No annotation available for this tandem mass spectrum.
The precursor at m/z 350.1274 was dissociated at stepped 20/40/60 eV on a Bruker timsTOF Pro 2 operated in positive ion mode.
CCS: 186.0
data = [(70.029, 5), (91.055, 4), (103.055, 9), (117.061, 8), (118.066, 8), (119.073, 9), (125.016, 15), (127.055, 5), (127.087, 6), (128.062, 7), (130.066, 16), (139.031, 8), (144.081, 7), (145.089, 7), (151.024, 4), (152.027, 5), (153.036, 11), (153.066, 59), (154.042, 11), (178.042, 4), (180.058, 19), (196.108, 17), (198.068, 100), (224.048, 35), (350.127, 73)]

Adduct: [M+H]+
Product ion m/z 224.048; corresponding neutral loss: C6H10N2O
Suggest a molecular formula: C17H20ClN3O3
functional_groups: urea; benzene ring; morpholine; aryl chloride
Canonical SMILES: CC(C)c1cc(NC(=O)N2CCOC(c3cccc(Cl)c3)C2)no1
